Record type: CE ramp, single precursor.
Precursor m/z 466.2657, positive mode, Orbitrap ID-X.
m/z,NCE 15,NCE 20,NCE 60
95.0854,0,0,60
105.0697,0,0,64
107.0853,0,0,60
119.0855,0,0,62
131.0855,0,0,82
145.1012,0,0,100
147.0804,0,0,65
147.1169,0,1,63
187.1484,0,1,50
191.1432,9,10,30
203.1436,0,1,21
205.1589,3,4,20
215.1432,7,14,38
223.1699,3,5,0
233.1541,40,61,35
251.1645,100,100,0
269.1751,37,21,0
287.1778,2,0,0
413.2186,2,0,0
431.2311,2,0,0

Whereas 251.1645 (C15H23O3+) is the most intense fragment under gentle conditions, 145.1012 (C11H13+) prevails under harsh ones.
Which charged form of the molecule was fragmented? [M+NH4]+. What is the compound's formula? C21H36O10. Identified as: Atractyloside A. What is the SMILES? CC(C)(OC1OC(CO)C(O)C(O)C1O)C1CCC(O)(CO)C2CC(=O)C(C)(O)C2C1. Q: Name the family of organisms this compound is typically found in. Asteraceae.
